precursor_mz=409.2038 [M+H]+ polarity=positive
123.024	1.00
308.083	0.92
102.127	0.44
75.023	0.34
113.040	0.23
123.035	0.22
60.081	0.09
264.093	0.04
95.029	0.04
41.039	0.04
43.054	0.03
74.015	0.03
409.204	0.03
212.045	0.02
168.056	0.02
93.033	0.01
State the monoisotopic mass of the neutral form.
408.1962
Elemental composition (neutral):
C23H25FN4O2
Peak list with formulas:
308.083 C17H11FN3O2+, 264.093 C16H11FN3+, 123.024 C7H4FO+, 102.127 C6H16N+, 95.029 C6H4F+, 75.023 C6H3+, 60.081 C3H10N+, 41.039 C3H5+
Structural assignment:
c1ccccc1-n1ncc(C(=O)N(CCC)CCC)c1NC(=O)c1cccc(F)c1
Instrument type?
Orbitrap ID-X, MSn scans merged into one pseudo-MS2
CE:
stepped or merged NCE 15/20/40/60
